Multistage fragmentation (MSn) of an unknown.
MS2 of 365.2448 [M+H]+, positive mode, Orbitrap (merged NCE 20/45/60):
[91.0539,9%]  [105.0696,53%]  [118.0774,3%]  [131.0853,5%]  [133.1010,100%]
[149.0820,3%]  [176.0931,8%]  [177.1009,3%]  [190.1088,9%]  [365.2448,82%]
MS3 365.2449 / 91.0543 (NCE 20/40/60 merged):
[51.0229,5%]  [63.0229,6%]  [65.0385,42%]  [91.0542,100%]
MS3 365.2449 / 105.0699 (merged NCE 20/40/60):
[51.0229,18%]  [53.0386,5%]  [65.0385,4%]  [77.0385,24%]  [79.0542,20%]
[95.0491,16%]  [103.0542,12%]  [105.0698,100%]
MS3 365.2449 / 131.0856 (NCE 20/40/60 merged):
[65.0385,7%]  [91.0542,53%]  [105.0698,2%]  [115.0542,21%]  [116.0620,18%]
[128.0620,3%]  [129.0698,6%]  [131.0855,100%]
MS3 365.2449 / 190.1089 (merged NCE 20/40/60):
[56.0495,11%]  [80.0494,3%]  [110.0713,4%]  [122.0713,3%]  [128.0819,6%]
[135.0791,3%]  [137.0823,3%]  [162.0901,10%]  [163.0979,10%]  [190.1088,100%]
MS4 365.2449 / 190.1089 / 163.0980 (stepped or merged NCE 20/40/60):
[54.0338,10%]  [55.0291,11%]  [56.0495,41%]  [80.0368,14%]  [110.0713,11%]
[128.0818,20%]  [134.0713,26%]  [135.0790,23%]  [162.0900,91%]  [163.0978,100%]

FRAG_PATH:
C21H29N6+, minus C14H22N6 gives C7H7+
C21H29N6+, minus C13H20N6 gives C8H9+
C21H29N6+, minus C11H18N6 gives C10H11+
C21H29N6+, minus C12H17N gives C9H12N5+, minus CHN gives C8H11N4+
{"formula": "C21H28N6", "smiles": "CCc1nnc2cc(N3CCN(Cc4ccc(C(C)C)cc4)CC3)cnn12"}
